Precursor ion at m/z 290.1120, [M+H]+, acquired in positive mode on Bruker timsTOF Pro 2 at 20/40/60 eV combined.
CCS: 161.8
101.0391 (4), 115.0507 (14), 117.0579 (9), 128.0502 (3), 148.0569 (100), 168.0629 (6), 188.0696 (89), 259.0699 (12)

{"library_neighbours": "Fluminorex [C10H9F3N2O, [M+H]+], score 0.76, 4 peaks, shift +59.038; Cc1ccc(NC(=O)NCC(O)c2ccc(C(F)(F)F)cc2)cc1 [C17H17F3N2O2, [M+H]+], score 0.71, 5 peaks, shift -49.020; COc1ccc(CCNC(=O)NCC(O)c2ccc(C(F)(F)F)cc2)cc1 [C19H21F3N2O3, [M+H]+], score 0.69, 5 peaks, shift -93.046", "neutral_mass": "289.1038", "formula": "C12H14F3N3O2", "smiles": "CNC(=O)NC(=O)CNc1ccccc1CC(F)(F)F"}
